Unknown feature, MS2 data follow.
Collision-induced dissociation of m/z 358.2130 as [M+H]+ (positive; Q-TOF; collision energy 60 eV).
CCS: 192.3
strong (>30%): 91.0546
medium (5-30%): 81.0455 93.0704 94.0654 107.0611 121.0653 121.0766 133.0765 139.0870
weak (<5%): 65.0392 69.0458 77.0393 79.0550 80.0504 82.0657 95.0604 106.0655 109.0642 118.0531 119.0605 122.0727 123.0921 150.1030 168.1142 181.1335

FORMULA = C20H27N3O3
SMILES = COc1ccccc1CC(=O)N1CC(CO)C(c2cnn(C(C)C)c2)C1
